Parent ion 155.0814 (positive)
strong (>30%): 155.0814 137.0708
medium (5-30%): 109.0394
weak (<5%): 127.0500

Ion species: [M+H]+
State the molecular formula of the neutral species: C7H10N2O2
Annotated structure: CCn1nc(C(=O)O)cc1C
MS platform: Orbitrap ID-X
Collision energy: NCE 20
